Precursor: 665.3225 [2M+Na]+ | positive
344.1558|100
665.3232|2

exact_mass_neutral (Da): 321.1664
So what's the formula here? C14H22F3N3O2
Instrument: Bruker timsTOF Pro 2
CE: 20 eV
CCS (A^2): 239.6
